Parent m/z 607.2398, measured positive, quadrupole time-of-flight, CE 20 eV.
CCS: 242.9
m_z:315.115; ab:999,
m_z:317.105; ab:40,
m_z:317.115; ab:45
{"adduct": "[2M+Na]+", "neutral_mass": "292.1245", "formula": "C15H20N2O2S"}
